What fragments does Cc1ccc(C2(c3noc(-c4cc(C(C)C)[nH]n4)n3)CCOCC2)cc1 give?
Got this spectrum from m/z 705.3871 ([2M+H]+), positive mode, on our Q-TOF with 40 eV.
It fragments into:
# mz;rel. int.;Ion
353.198;1.000;C20H25N4O2+
336.171;0.041;C20H22N3O2+
307.194;0.025;C19H23N4+
290.166;0.040;
217.134;0.053;C13H17N2O+
200.108;0.401;
199.123;0.042;C13H15N2+
175.113;0.177;C12H15O+
154.098;0.155;
137.072;0.269;C7H9N2O+
105.071;0.021;C8H9+
